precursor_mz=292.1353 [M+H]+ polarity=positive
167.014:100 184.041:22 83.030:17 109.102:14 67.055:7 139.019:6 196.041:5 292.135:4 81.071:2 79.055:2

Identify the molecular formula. C16H18FNO3
Key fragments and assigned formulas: 196.041 C9H7FNO3+, 184.041 C8H7FNO3+, 167.014 C8H4FO3+, 139.019 C7H4FO2+, 109.102 C8H13+, 67.055 C5H7+
Which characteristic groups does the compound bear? carboxylic acid; amide; benzene ring; aryl fluoride
Putative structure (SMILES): c1cc(C(=O)NCCCC2C=CCC2)c(F)cc1C(=O)O
Which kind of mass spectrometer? Bruker timsTOF Pro 2
CE: 20/40/60 eV combined
